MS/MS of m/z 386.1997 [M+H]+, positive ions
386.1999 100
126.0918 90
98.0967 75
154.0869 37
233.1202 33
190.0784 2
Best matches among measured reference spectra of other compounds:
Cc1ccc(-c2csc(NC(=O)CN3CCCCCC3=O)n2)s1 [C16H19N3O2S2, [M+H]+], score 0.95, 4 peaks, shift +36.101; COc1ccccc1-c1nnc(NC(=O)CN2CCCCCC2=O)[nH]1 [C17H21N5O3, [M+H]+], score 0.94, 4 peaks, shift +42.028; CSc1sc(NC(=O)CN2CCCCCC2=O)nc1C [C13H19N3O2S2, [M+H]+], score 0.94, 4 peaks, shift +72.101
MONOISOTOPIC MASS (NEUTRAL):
385.1914
Anyone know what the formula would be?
C20H24FN5O2
Which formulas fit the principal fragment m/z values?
233.1202 C12H14FN4+; 154.0869 C8H12NO2+; 126.0918 C7H12NO+; 98.0967 C6H12N+
SMILES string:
O=C1CCCCCN1CC(=O)N1CCn2c(Cc3cccc(F)c3)nnc2C1
Instrument:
Bruker timsTOF Pro 2
Energy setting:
stepped 20/40/60 eV
CCS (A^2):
187.9
